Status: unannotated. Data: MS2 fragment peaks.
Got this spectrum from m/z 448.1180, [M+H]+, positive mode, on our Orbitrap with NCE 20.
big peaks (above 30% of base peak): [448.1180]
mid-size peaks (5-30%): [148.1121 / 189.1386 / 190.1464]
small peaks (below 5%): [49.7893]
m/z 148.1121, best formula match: C10H14N+. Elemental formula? C21H25N3O2S3. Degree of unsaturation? 11. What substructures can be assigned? aniline nitrogen; sulfonamide; benzene ring; piperazine; thiophene; thiazole. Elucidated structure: c1cc(C)c(C)c(N2CCN(S(=O)(=O)c3cc(-c4csc(C)n4)sc3C)CC2)c1. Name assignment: 1-(2,3-DIMETHYLPHENYL)-4-{[2-METHYL-5-(2-METHYL-1,3-THIAZOL-4-YL)THIOPHEN-3-YL]SULFONYL}PIPERAZINE.
